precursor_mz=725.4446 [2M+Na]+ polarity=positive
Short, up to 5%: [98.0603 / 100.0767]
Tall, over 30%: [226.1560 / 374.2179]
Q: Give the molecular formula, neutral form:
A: C17H29N5O3
Q: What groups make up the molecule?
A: amide, tertiary amine, piperazine, morpholine
Q: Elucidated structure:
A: N1(C(=O)CN2CCOCC2)CCN(Cc2noc(C(C)(C)C)n2)CC1
Q: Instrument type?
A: Bruker timsTOF Pro 2
Q: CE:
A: 40 eV
Q: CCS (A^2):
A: 281.2
